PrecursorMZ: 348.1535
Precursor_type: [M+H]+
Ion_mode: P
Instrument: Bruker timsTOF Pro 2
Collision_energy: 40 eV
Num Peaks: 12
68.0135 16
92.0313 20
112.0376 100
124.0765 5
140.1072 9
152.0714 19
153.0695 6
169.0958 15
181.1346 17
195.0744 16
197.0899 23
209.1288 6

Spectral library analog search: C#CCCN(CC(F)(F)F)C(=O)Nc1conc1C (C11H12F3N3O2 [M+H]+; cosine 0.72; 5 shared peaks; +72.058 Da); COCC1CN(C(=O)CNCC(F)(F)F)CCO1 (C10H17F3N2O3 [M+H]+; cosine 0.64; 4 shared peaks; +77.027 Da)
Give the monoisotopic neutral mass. 347.1457
So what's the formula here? C15H20F3N3O3
Peak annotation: 197.0899 C7H12F3N2O+; 195.0744 C7H10F3N2O+; 112.0376 C3H5F3N+; 92.0313 C3H4F2N+; 68.0135 C3H2NO+
Suggested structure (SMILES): CCC(C)c1cc(C(=O)N(C)C2CCN(CC(F)(F)F)C2=O)on1
